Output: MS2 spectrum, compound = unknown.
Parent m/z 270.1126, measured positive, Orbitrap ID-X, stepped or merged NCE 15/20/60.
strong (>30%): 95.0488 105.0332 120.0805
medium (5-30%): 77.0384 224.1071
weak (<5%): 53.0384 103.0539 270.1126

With [M+H]+ as the ion type, we get M = 270.1126 - 1.0073 = 269.1053.
12 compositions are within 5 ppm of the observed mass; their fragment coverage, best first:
C16H15NO3 +0.5 ppm, 100%
C13H16FNO4 -3.8 ppm, 100%
C9H15N7OS -2.1 ppm, 88%
C11H16ClN5O +3.7 ppm, 88%
C10H16N5O2P +4.3 ppm, 88%
Rather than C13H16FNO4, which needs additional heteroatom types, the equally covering C16H15NO3 is selected (+0.5 ppm, RDBE 10).
Explained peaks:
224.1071 C15H14NO+, loss of formic acid (or H2O + CO) (CH2O2)
120.0805 C8H10N+, loss of C8H6O3; phenylalanine immonium
105.0332 C7H5O+, loss of C9H11NO2; benzoyl
77.0384 C6H5+, loss of C10H11NO3; phenyl
Verdict: N-Benzoyl-l-phenylalanine, formula C16H15NO3, SMILES O=C(NC(Cc1ccccc1)C(=O)O)c1ccccc1.
npclassifier: Amino acids and Peptides / Small peptides
It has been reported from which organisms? Penicillium brevicompactum
